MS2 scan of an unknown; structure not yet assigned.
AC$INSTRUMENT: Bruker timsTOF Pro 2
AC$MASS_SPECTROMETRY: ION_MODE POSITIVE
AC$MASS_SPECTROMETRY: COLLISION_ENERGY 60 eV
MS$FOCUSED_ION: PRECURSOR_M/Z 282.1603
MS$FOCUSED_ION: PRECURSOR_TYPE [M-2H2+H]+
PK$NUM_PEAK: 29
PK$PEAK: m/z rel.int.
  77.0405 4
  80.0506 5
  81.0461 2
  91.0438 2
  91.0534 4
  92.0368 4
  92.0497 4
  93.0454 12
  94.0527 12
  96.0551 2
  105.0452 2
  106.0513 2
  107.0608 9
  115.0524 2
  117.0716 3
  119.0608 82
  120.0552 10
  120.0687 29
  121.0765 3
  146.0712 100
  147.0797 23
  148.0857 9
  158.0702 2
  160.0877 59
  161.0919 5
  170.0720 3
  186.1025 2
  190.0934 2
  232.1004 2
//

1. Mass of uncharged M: 285.1841
2. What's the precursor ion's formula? C17H20N3O+
3. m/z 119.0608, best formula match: C7H7N2+
4. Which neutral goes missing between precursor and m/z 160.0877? C8H10O
5. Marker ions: 91.0534 = benzyl/tropylium
6. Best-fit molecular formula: C17H23N3O
7. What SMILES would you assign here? Cn1ccnc1C1CCN(CC(O)Cc2ccccc2)C1
